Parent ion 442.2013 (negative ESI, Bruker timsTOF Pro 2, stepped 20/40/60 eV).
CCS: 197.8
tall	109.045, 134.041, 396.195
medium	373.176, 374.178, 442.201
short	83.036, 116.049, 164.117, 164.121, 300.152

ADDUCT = [M+HCOO]-
NEUTRAL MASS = 397.2026
PRECURSOR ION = C21H25FN7O3-
FRAGMENTS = 396.195 C20H23FN7O-, 134.041 C8H5FN-, 109.045 C7H6F-
NEUTRAL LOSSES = CH2O2 (formic acid from the adduct) to 396.195
FORMULA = C20H24FN7O
RDBE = 12
GROUPS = amide; benzene ring; pyrrolidine; pyrazole; aryl fluoride
SMILES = Cc1nnnn1C(Cc1ccc(F)cc1)C(=O)N1CCC(Cc2cnn(C)c2)C1
